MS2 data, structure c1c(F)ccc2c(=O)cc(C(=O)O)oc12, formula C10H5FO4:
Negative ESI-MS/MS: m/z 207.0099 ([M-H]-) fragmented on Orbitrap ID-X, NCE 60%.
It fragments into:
{"peaks": [[95.0297,100.0],[75.0235,61.3],[163.0194,13.5,"C9H4FO2-"],[119.0297,10.7,"C8H4F-"],[99.0235,6.9,"C8H3-"],[135.0246,5.8,"C8H4FO-"],[89.0027,4.9]]}
